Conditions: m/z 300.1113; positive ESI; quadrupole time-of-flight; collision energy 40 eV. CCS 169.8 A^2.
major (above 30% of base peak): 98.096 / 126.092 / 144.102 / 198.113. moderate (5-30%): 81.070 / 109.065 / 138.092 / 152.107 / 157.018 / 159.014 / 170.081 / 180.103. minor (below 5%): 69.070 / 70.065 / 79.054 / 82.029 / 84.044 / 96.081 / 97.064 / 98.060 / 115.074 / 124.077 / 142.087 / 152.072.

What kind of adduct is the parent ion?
[M+H]+
Give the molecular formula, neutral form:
C13H18ClN3O3
Can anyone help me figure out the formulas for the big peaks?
144.102 C7H14NO2+; 126.092 C7H12NO+; 98.096 C6H12N+
Any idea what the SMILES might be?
C1CC(C)N(C(=O)CCn2cc(Cl)cn2)CC1C(=O)O
